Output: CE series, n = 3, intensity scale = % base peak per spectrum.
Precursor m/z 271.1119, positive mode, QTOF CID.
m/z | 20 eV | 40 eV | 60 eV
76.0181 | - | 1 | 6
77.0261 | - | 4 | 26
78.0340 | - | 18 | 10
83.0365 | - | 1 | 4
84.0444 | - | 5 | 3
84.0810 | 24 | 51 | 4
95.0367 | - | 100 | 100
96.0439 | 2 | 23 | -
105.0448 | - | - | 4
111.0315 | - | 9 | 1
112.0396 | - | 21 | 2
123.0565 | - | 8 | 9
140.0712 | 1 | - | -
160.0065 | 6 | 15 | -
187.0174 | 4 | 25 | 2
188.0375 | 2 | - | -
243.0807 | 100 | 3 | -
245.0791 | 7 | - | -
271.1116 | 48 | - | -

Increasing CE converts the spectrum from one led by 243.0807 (C10H15N2O3S+) to one led by 95.0367 (C5H5NO+).
1. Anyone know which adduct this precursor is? [M+H]+
2. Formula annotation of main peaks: 243.0807 C10H15N2O3S+, 187.0174 C6H7N2O3S+, 160.0065 C5H6NO3S+, 95.0367 C5H5NO+, 84.0810 C5H10N+, 78.0340 C5H4N+, 77.0261 C5H3N+
3. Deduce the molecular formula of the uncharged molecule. C12H18N2O3S
4. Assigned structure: c1(S(=O)(=O)N(C)CC(=C)C)ccc(OCC)nc1
